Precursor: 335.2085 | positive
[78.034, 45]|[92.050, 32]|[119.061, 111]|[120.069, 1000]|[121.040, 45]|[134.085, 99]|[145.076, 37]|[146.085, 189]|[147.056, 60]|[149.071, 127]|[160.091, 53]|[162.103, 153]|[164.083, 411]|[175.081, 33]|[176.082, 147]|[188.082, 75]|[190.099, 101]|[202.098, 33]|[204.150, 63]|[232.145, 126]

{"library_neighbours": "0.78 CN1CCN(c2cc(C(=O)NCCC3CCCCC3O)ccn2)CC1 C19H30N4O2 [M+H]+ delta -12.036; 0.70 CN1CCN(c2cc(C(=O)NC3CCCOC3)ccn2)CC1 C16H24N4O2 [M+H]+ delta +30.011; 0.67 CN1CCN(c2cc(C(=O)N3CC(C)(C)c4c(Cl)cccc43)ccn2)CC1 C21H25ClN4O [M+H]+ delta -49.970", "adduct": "[M+H]+", "neutral_mass": "334.2005", "formula": "C17H26N4O3", "precursor_ion": "C17H27N4O3+", "fragments": "164.083 C8H10N3O+, 146.085 C9H10N2+, 120.069 C7H8N2+", "smiles": "C(CC(C)C)(NC(=O)c1ccnc(N2CCN(C)CC2)c1)C(=O)O", "instrument": "Bruker timsTOF Pro 2", "collision_energy": "60 eV", "ccs": "190.9"}
